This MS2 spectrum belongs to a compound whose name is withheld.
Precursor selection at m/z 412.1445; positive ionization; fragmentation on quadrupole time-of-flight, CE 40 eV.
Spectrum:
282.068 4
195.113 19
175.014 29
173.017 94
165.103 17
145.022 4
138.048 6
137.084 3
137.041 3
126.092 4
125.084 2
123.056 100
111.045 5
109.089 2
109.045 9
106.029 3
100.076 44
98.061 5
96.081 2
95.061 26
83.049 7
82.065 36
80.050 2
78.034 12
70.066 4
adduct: [M+H]+
neutral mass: 411.1361
precursor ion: C19H24ClFN3O4+
fragments: 173.017 C8H7ClFO+; 100.076 C5H10NO+; 82.065 C5H8N+
diagnostic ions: 109.045 = fluorobenzyl
formula: C19H23ClFN3O4
rdbe: 9
groups: amide; benzene ring; aryl fluoride; aryl chloride
smiles: c1(F)ccc(OC(C)C(=O)NC2(c3nc(C(C)C)no3)CCOCC2)c(Cl)c1
